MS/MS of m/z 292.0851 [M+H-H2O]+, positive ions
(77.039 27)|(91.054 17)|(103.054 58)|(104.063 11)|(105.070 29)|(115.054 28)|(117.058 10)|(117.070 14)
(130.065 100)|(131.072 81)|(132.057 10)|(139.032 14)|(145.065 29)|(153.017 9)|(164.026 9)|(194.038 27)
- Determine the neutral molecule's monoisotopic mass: 309.0880
- Candidate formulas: C11H19NO7S (+0.5 ppm), C14H16ClN3O3 (+1.2 ppm), C12H12FN5O4 (+3.4 ppm), C10H14F3N5OS (+4.1 ppm), C12H21ClNO4P (-4.2 ppm); 51 CHNOPSFCl formulas within 10 ppm
- Determine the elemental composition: C14H16ClN3O3
- Fragmentation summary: 145.065 C10H9O+; 131.072 C9H9N+; 130.065 C9H8N+; 105.070 C8H9+; 103.054 C8H7+
- Marker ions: 77.039 = phenyl
- Predicted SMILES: CCc1nonc1NC(=O)COc1cc(C)c(Cl)c(C)c1
- Which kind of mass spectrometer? Bruker timsTOF Pro 2
- Energy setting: 60 eV
- CCS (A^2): 161.8
